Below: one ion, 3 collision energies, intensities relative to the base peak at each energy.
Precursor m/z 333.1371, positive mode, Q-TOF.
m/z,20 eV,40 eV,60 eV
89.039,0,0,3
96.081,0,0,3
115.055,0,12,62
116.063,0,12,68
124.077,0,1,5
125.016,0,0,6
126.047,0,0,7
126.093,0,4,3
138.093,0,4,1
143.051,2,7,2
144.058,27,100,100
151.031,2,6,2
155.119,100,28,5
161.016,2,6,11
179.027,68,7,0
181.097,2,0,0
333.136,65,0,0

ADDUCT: [M+H]+
FORMULA: C18H21ClN2O2
SMILES: CN1CC2C(CCCN2C(=O)C2CC2c2cccc(Cl)c2)C1=O
